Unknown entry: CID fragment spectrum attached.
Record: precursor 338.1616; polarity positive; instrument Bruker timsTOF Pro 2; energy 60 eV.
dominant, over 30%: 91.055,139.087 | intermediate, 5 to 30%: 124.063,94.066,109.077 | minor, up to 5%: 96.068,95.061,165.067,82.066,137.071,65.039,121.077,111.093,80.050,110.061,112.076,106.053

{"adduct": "[M+H]+", "formula": "C18H19N5O2", "smiles": "Cc1ccn(C)c(=O)c1NC(=O)Nc1ccn(Cc2ccccc2)n1"}
